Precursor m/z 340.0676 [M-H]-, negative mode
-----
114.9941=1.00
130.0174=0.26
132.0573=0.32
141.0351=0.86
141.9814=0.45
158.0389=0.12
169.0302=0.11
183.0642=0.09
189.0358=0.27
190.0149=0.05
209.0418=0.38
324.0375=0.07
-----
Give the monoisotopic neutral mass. 341.0743. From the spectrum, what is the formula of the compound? C15H14ClF2N3O2. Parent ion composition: C15H13ClF2N3O2-. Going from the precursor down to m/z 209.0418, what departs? C4H6ClN3. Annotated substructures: amide, benzene ring, pyrazole, aryl chloride. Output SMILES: N(C(=O)C1CC1c1ccc(OC(F)F)cc1)c1nn(C)cc1Cl. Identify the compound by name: rac-(1R,2R)-N-(4-chloro-1-methyl-1H-pyrazol-3-yl)-2-[4-(difluoromethoxy)phenyl]cyclopropane-1-carboxamide. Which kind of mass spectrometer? Bruker timsTOF Pro 2. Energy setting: 40 eV. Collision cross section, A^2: 185.9.
